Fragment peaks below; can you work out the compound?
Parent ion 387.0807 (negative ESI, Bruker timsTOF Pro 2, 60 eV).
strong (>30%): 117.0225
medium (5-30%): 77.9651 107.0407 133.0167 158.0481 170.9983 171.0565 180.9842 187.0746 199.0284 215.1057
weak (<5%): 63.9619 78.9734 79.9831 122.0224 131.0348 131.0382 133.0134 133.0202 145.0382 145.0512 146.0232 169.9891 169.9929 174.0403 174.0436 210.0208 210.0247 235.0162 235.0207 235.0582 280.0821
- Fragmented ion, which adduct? [M-H]-
- State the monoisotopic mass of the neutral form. 388.0875
- Give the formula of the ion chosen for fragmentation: C14H19N4O5S2-
- Can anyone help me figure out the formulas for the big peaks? 171.0565 C10H7N2O-; 78.9734 HNO2S-; 77.9651 NO2S-
- m/z 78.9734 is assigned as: HNO2S-
- The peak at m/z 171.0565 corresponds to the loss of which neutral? C4H12N2O4S2
- What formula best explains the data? C14H20N4O5S2
- Hydrogen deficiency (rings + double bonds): 7
- Predicted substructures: sulfone; tertiary amine; sulfonamide; benzene ring; piperazine
- Proposed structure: CCS(=O)(=O)c1ccc2oc(CN3CCN(S(N)(=O)=O)CC3)nc2c1
